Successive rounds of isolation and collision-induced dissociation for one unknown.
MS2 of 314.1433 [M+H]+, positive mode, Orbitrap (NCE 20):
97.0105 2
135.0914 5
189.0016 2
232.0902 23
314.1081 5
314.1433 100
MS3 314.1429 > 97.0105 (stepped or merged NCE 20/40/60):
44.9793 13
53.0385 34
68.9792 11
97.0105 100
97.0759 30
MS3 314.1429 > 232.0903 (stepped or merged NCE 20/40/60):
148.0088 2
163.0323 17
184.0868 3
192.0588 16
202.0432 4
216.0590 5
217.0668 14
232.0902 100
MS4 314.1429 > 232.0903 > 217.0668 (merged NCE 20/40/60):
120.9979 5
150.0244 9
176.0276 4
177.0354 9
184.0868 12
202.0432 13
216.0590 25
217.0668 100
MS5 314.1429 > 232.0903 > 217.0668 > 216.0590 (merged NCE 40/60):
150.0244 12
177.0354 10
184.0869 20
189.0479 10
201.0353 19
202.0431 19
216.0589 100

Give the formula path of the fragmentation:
C16H20N5S+ -(C4H6N2)-> C12H14N3S+ -(CH3)-> C11H11N3S+ -(H)-> C11H10N3S+
Best-fit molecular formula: C16H19N5S
Putative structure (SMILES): CCc1cc2c(N3CC(Cn4cc(C)cn4)C3)ncnc2s1
Which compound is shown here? 1-[(1-{6-ethylthieno[2,3-d]pyrimidin-4-yl}azetidin-3-yl)methyl]-4-methyl-1H-pyrazole
